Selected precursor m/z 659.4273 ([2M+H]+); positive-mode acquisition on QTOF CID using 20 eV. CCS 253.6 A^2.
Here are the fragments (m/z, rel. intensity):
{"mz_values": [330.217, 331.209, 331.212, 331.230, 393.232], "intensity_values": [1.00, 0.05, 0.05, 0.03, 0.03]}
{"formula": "C19H27N3O2", "fragments": "330.217 C19H28N3O2+", "rdbe": "8"}
